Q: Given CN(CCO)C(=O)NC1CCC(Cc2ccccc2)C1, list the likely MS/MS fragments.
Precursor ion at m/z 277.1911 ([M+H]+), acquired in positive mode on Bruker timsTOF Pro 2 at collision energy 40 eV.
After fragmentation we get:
91.055	100
76.077	91
117.071	6
81.070	5
74.061	4
101.071	4
